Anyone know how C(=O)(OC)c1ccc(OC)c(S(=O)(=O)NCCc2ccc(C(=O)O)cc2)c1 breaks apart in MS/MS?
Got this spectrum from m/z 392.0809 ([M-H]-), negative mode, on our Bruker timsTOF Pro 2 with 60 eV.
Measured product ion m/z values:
{"peak_list": {"90.0476": [37, "C7H6-"], "92.0265": [11, "C6H4O-"], "122.0370": [13, "C7H6O2-"], "134.0376": [88, "C8H6O2-"], "136.0165": 7, "149.0607": [38, "C9H9O2-"], "150.0320": [14, "C8H6O3-"], "152.9893": 100, "170.9989": 13, "195.0809": 14, "208.0534": 7, "212.0022": [22, "C8H6NO4S-"]}}
Collision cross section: 190.1
